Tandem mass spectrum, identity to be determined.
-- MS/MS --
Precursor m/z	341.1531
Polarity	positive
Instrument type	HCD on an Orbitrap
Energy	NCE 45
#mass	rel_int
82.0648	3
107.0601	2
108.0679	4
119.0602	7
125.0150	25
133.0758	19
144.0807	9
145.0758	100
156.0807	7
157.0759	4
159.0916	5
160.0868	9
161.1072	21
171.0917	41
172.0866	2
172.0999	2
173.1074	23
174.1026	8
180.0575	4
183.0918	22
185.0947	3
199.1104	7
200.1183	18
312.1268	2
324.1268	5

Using [M+H]+, the arithmetic 341.1531 - 1.0073 gives 340.1458 Da for M.
There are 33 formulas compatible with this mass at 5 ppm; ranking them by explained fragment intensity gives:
C19H21ClN4 +1.0 ppm, 100%
C15H22FN4O2P -1.8 ppm, 100%
C16H22ClFN4O -2.3 ppm, 94%
C14H18F2N6O2 -0.3 ppm, 93%
Equal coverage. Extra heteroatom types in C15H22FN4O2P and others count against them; C19H21ClN4 stands (+1.0 ppm, RDBE 11).
The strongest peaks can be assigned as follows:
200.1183 C12H14N3+, loss of C7H8ClN
183.0918 C12H11N2+, loss of C7H11ClN2
173.1074 C11H13N2+, loss of C8H9ClN2
171.0917 C11H11N2+, loss of C8H11ClN2
161.1072 C10H13N2+, loss of C9H9ClN2
160.0868 C9H10N3+, loss of C10H12ClN
145.0758 C9H9N2+, loss of C10H13ClN2
133.0758 C8H9N2+, loss of C11H13ClN2
125.0150 C7H6Cl+, loss of C12H16N4; chlorobenzyl
Interpreted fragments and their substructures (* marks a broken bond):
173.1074 *c1ccccc1NC1(*)CCNCC1
171.0917 *c1ccccc1NC1(*)CCNCC1
125.0150 *Cc1cccc(Cl)c1
The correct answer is Liproxstatin-1, C19H21ClN4, SMILES Clc1cccc(CN=C2Nc3ccccc3NC23CCNCC3)c1.
